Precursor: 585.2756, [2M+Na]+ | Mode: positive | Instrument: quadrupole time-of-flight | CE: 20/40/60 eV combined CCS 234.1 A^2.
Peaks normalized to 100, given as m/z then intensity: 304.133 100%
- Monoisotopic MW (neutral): 281.1427
- Anyone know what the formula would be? C15H20FNO3
